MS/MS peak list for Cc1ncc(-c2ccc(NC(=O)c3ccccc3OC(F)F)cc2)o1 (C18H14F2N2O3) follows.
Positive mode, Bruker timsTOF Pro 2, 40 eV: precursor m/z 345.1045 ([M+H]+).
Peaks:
121.0290 100
123.0246 27
158.0607 7
159.0683 14
163.0675 21
171.0259 95
185.0716 24
205.0782 7
277.0982 9
283.0888 11
305.0920 8
345.1054 24
